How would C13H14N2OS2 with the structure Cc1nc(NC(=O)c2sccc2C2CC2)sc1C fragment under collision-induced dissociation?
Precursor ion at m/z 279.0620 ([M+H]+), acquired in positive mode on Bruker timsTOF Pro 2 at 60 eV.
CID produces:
123.0270(999)
77.0398(711)
79.0557(654)
97.0116(191)
121.0113(49)
122.0193(33)
109.0111(32)
Collision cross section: 161.1
